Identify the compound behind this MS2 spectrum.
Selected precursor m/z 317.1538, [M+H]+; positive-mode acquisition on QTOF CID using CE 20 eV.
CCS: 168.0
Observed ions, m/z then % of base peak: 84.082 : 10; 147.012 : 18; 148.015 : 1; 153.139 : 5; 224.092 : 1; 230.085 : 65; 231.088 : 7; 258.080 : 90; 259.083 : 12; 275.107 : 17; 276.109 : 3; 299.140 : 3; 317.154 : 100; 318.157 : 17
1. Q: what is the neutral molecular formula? C14H24N2O4S
2. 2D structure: CC(C)N1C(=O)CN(C(=O)C2(S(C)(=O)=O)CC2)CC1(C)C
3. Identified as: 4-(1-methanesulfonylcyclopropanecarbonyl)-6,6-dimethyl-1-(propan-2-yl)piperazin-2-one
